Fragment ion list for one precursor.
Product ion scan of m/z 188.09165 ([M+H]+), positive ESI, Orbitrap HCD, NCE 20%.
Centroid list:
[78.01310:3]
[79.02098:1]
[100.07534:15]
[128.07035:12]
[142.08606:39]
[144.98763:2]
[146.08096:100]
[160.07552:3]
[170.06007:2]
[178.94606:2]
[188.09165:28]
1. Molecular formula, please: C8H13NO4
2. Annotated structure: OC(=O)C1(O)CCCN(C(C)=O)C1
